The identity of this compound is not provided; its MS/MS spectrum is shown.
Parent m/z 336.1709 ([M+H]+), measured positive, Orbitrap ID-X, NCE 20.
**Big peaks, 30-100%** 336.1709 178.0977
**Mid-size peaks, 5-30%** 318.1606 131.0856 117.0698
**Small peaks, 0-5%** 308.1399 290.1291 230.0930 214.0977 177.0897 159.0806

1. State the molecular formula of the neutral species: C20H21N3O2
2. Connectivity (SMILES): C1CC(C(=O)Nc2cccc(N3CCNC3=O)c2)(c2ccccc2)C1
